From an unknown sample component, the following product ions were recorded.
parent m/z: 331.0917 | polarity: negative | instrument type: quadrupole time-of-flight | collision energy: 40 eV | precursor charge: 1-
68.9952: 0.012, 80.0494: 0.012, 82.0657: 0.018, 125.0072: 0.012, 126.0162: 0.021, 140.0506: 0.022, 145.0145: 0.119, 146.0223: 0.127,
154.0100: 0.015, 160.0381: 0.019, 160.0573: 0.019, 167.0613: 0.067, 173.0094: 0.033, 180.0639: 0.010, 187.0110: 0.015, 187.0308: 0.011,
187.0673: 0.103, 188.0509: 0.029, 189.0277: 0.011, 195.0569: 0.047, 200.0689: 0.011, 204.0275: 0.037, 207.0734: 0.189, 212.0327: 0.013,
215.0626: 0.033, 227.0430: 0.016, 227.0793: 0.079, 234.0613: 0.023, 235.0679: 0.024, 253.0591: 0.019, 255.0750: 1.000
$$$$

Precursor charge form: [M-H]-
Exact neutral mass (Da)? 332.0984
Any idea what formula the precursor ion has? C14H14F3N2O4-
Note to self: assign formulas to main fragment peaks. 255.0750 C12H10F3N2O-, 227.0793 C11H10F3N2-, 195.0569 C12H7N2O-, 173.0094 C7H2F3NO-, 146.0223 C6H3F3N-, 145.0145 C6H2F3N-
Can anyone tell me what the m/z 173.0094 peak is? C7H2F3NO-
What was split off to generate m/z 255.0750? C2H4O3
Best-fit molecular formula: C14H15F3N2O4
Calc. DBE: 7
Structural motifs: carboxylic acid; amide; methoxy; pyridine; pyrrolidine; trifluoromethyl
In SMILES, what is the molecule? COCC1(C(=O)O)CCCN1C(=O)c1ccc(C(F)(F)F)cn1
